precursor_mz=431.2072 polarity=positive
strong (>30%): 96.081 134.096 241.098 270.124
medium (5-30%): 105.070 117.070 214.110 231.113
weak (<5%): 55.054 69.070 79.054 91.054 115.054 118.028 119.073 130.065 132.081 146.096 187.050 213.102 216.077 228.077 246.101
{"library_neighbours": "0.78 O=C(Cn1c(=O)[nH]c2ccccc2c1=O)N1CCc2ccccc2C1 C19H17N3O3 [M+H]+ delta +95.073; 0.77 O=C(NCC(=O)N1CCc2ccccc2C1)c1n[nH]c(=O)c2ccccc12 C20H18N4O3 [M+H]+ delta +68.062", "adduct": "[M+H]+", "neutral_mass": "430.2005", "candidate_formulas": "C12H28ClF5N8O (+1.0 ppm), C25H26N4O3 (-1.3 ppm), C14H29ClF2N8O3 (-4.6 ppm); 69 CHNOPSFCl formulas within 5 ppm", "formula": "C25H26N4O3", "precursor_ion": "C25H27N4O3+", "smiles": "O=C(NCC(=O)N1CCc2ccccc2C1)c1ccc2c(=O)n3c(nc2c1)CCCCC3", "instrument": "Orbitrap ID-X", "collision_energy": "60% (normalized)"}
